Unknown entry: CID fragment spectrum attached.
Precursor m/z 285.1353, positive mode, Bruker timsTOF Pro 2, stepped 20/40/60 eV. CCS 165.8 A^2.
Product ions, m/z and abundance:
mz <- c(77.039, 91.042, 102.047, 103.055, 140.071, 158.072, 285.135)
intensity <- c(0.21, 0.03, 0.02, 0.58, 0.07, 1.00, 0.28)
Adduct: [M+H]+
Fragments: 158.072 C9H8N3+, 140.071 C7H10NO2+, 77.039 C6H5+
Formula: C15H16N4O2
Rdbe: 10
Smiles: CC1(C)CC(=O)N(Cc2cnn(-c3ccccc3)n2)C1=O
